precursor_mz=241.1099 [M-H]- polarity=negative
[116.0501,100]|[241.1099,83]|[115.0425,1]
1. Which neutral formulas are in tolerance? C5H16ClFN8 (+0.5 ppm), C13H14N4O (+1.7 ppm), C9H19FO6 (+2.5 ppm), C12H19ClN2O (-5.8 ppm), C8H20FN2O3P (-9.8 ppm); 12 CHNOPSFCl formulas within 10 ppm
2. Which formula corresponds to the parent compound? C13H14N4O
3. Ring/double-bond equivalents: 9
4. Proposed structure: c1(-c2[nH]nnc2C(=O)NCC2CC2)ccccc1
5. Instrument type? Bruker timsTOF Pro 2
6. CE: 20 eV
7. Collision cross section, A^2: 160.0
